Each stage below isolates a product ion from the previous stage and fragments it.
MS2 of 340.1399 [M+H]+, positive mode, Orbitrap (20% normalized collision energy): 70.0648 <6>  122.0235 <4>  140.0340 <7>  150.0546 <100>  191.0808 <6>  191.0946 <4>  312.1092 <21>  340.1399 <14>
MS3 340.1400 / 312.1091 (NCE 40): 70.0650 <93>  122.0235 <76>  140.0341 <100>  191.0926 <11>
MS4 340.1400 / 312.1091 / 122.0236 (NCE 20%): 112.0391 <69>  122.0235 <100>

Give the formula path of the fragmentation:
C17H18N5O3+, minus C2H4 gives C15H14N5O3+, minus C9H10N4O gives C6H4NO2+
Question: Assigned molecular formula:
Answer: C17H17N5O3
Question: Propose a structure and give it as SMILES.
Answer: CCOc1ncccc1C(=O)N1CCC(Oc2nccnc2C#N)C1
